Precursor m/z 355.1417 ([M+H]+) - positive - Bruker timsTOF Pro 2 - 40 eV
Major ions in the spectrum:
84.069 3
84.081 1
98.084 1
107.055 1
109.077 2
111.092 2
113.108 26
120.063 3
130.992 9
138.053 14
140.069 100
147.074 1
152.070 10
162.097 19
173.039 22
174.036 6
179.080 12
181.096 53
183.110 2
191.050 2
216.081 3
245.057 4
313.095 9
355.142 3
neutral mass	354.1337
precursor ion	C13H22F3N4O2S+
fragments	313.095 C10H16F3N4O2S+, 181.096 C7H12F3N2+, 140.069 C5H9F3N+, 138.053 C5H7F3N+, 113.108 C6H13N2+
neutral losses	C3H6 (propene) to 313.095
formula	C13H21F3N4O2S
rdbe	4
groups	tertiary amine, sulfonamide, piperazine, imidazole, trifluoromethyl
smiles	CC(C)n1cnc(S(=O)(=O)N2CCN(C(C)C(F)(F)F)CC2)c1
